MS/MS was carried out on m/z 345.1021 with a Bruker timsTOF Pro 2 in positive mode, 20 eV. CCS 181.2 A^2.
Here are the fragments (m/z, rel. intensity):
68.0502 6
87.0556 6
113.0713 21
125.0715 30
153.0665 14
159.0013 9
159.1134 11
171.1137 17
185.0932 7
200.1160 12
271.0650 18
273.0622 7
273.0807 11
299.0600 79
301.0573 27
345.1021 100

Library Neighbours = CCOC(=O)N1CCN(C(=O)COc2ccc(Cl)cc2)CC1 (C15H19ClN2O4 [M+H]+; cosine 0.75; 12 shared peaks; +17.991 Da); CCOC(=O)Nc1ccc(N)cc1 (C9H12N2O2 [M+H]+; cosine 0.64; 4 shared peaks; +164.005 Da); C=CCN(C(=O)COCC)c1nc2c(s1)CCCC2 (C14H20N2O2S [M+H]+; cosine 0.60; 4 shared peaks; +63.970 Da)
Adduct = [M+H]+
Candidate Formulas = C15H18ClFN2O4 (+2.6 ppm), C13H15ClF2N6O (-4.6 ppm), C18H14F2N2O3 (-7.0 ppm); 95 CHNOPSFCl formulas within 10 ppm
Formula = C15H18ClFN2O4
Fragments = 299.0600 C13H13ClFN2O3+; 271.0650 C12H13ClFN2O2+; 200.1160 C9H16N2O3+; 171.1137 C8H15N2O2+; 113.0713 C5H9N2O+
Neutral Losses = C2H6O (ethanol) to 299.0600
Groups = amide; carbamate; benzene ring; piperazine; aryl fluoride; aryl chloride
Smiles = CCOC(=O)N1CCN(C(=O)COc2ccc(F)cc2Cl)CC1
